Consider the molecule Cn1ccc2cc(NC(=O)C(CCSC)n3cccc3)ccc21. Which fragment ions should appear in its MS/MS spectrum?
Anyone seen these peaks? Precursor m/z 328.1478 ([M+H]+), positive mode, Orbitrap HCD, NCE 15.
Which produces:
|mz|I(rel)|annotation|
|---:|---:|---:|
|61.0107|2|C2H5S+|
|106.0649|64|C7H8N+|
|147.0915|5|C9H11N2+|
|154.0683|100|C8H12NS+|
|213.1021|2|C13H13N2O+|
|233.1109|3|C13H17N2S+|
|280.1446|43|C17H18N3O+|
|328.1475|12|C18H22N3OS+|
